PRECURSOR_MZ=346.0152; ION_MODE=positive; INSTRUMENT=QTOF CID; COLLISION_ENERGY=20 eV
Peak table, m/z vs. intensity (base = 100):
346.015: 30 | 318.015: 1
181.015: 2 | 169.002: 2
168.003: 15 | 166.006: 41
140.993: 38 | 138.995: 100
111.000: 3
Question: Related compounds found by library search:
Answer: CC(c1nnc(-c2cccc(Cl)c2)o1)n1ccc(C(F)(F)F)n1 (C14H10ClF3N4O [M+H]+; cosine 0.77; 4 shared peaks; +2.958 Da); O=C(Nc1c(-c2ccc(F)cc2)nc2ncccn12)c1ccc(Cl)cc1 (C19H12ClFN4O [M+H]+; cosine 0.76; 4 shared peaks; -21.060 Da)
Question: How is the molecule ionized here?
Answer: [M+H-NH3]+
Question: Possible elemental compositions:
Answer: C16H12Cl2N4O2 (+2.0 ppm), C14H8ClF5N4 (-3.6 ppm), C9H14ClF2N4O5P (-3.8 ppm), C17H15ClN2OS2 (+8.4 ppm); 173 CHNOPSFCl formulas within 10 ppm
Question: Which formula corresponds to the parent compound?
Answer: C16H12Cl2N4O2
Question: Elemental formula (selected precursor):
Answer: C16H10Cl2N3O2+
Question: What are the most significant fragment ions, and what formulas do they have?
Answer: 166.006 C8H5ClNO+, 138.995 C7H4ClO+, 111.000 C6H4Cl+
Question: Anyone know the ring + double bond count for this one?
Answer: 12
Question: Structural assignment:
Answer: NC(=O)c1ccc(Cl)cc1NCc1noc(-c2cccc(Cl)c2)n1
